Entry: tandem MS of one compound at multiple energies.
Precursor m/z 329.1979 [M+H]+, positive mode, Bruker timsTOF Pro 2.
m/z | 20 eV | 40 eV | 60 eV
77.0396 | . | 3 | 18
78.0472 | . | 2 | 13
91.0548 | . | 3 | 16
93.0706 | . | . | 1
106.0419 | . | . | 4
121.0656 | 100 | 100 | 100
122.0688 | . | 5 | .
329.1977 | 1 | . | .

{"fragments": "121.0656 C8H9O+, 91.0548 C7H7+, 78.0472 C6H6+, 77.0396 C6H5+", "formula": "C18H24N4O2", "name": "1-(3-cyclopropyl-1,2,4-oxadiazol-5-yl)-4-[(4-methoxyphenyl)methyl]-1,4-diazepane", "smiles": "COc1ccc(CN2CCCN(c3nc(C4CC4)no3)CC2)cc1"}
